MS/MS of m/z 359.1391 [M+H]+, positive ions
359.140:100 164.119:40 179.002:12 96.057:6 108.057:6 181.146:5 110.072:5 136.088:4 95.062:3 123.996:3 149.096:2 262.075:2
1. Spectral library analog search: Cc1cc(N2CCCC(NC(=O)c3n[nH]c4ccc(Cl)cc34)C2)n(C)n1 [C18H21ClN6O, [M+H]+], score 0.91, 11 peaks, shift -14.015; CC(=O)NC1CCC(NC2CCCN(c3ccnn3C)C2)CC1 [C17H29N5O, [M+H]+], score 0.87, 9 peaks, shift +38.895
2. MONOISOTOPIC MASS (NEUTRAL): 358.1309
3. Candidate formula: C17H19ClN6O
4. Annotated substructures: amide, benzene ring, piperidine, pyrazole, aryl chloride
5. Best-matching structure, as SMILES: Cn1nccc1N1CCCC(NC(=O)c2n[nH]c3ccc(Cl)cc23)C1
6. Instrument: Bruker timsTOF Pro 2
7. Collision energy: 20/40/60 eV combined
8. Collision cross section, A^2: 184.1
